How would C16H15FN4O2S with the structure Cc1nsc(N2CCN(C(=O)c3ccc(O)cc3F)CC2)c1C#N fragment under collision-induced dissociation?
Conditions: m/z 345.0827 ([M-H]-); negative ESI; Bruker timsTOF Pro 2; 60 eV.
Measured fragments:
65.014	4
81.975	29
89.003	4	C6HO-
90.010	100
91.019	8	C6H3O-
95.978	7
110.018	33
111.025	45	C6H4FO-
135.998	8	C5H2N3S-
137.017	4
138.014	34
150.012	3	C6H4N3S-
150.031	2
151.021	24	C8H4FO2-
152.030	12
207.070	9
